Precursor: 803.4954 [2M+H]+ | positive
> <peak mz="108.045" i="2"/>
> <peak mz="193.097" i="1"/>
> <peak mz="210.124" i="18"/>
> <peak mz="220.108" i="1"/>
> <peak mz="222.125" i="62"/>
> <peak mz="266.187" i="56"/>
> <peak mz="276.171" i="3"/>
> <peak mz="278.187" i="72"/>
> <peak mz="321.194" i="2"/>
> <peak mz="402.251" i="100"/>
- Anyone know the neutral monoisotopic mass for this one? 401.2427
- Suggest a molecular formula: C21H31N5O3
- What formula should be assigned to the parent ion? C42H63N10O6+
- Top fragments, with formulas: 402.251 C21H32N5O3+, 278.187 C15H24N3O2+, 266.187 C14H24N3O2+, 222.125 C11H16N3O2+, 210.124 C10H16N3O2+
- Connectivity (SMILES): COCCn1cc(C2C(CNC(=O)c3cccn3C)CC(=O)N2C(C)(C)C)cn1
- MS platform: Bruker timsTOF Pro 2
- CE: stepped 20/40/60 eV
- Collision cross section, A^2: 292.9
